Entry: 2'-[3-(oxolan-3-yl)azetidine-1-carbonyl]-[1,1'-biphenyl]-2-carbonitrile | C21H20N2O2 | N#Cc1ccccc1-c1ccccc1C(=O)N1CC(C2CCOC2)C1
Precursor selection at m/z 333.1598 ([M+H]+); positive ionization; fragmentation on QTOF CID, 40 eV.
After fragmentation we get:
- High [> 30 %]: 178.066, 206.061
- Mid [5–30 %]: 151.055
Collision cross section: 176.1
